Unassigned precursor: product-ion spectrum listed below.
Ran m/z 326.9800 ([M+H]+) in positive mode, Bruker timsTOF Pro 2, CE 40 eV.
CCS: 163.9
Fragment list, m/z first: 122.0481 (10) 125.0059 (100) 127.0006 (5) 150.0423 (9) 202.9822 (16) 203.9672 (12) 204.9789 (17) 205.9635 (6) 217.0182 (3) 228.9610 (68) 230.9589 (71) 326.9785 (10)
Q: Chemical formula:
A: C12H11BrN2O2S
Q: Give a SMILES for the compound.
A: Cc1ccc(C(=O)Nc2cc(Br)c(=O)n(C)c2)s1
